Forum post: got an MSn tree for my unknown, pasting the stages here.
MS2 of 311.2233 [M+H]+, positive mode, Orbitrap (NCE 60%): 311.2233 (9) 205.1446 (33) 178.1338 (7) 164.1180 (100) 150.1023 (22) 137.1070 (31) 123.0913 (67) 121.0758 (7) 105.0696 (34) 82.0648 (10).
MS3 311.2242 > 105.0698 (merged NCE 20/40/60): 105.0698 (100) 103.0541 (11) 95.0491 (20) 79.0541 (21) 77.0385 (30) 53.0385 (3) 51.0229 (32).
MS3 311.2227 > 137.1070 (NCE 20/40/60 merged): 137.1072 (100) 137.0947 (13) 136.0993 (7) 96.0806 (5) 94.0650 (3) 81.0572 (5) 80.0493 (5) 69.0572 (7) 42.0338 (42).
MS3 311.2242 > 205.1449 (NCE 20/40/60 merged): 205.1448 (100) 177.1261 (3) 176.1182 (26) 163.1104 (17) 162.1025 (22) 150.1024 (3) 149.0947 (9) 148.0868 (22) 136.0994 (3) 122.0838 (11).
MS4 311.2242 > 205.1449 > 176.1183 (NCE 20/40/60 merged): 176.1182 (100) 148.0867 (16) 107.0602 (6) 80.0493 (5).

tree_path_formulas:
C19H27N4+ -(C11H18N4)-> C8H9+
C19H27N4+ -(C8H10)-> C11H17N4+ -(CH3N)-> C10H14N3+
- What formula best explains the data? C19H26N4
- Any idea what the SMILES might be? Cc1nc(C)c(C)c(N2CCN(CCc3ccccc3)CC2)n1
